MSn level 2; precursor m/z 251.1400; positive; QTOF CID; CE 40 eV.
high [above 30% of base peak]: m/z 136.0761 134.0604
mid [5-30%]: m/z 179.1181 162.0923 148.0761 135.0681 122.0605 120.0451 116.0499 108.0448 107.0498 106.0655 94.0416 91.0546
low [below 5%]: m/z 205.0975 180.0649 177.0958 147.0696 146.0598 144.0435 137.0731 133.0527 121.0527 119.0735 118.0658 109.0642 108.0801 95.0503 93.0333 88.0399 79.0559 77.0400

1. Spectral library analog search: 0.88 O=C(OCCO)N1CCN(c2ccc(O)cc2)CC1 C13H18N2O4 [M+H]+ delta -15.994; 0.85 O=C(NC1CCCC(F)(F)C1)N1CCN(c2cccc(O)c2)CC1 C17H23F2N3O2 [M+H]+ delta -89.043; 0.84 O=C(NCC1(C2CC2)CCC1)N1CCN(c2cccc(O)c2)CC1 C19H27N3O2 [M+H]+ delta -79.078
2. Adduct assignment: [M+H]+
3. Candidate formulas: C10H19FN2O4 (-0.6 ppm), C12H23ClO3 (-3.4 ppm), C13H18N2O3 (+3.9 ppm); 10 CHNOPSFCl formulas within 10 ppm
4. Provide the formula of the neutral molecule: C13H18N2O3
5. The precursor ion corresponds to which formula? C13H19N2O3+
6. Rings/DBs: 6
7. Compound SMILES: CCOC(=O)N1CCN(c2ccc(O)cc2)CC1
